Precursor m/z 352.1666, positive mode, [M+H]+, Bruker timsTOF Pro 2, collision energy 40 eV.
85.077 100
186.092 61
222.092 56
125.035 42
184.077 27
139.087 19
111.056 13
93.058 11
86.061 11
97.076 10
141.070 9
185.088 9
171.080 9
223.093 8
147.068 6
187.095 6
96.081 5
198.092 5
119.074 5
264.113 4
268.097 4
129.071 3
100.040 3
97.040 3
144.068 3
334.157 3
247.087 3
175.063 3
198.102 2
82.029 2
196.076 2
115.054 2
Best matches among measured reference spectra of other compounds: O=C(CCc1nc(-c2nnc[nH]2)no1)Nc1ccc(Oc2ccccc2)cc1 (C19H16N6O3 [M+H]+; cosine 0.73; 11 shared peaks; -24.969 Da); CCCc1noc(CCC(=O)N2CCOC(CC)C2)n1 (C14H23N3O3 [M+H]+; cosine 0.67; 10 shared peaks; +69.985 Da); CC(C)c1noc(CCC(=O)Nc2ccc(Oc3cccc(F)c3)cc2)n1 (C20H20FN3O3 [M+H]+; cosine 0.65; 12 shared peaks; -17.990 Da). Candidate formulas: C17H22FN3O4 (-0.3 ppm), C12H23ClFN7O2 (+2.1 ppm), C20H21N3O3 (+2.9 ppm), C20H24ClF2N (+7.9 ppm); 52 CHNOPSFCl formulas within 10 ppm. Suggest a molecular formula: C20H21N3O3. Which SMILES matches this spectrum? CCCc1noc(CCC(=O)Nc2ccc(Oc3ccccc3)cc2)n1.
